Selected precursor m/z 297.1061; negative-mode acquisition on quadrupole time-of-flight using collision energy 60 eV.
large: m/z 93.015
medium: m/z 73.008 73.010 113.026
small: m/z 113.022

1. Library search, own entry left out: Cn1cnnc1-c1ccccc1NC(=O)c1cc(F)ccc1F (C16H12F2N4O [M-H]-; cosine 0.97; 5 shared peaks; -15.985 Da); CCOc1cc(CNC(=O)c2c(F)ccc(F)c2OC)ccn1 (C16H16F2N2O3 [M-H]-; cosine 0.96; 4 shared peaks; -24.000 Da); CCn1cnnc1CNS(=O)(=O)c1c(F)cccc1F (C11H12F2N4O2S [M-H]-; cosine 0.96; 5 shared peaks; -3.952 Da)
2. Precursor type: [M-H]-
3. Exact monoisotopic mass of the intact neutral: 298.1129
4. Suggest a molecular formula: C14H16F2N2O3
5. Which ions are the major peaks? 113.022 C6H3F2-, 93.015 C6H2F-, 73.008 C6H-
6. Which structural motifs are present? carboxylic acid, amide, tertiary amine, benzene ring, piperazine, aryl fluoride
7. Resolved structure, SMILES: CC(C(=O)O)N1CCN(C(=O)c2c(F)cccc2F)CC1
